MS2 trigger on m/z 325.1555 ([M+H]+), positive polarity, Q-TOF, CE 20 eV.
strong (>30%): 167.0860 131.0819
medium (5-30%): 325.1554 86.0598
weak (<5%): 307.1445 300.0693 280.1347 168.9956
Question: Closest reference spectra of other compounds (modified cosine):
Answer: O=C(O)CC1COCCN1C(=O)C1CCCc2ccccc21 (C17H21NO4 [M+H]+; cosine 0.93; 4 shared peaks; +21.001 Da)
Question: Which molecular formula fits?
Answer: C19H20N2O3
Question: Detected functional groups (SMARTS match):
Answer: amide, benzene ring, morpholine
Question: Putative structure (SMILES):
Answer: NC(=O)C1CN(C(=O)C(c2ccccc2)c2ccccc2)CCO1
